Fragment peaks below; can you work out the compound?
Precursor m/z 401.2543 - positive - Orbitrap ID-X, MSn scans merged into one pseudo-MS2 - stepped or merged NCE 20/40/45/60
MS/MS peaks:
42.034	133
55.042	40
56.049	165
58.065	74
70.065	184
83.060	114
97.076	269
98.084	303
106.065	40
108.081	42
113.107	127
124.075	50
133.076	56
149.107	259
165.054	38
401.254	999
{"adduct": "[M+H]+", "formula": "C22H32N4O3", "groups": "amide, tertiary amine, piperidine, piperazine, alkyne", "smiles": "CN1CCN(CC#CCOC2CCN(C(=O)c3noc4c3CCCC4)CC2)CC1"}
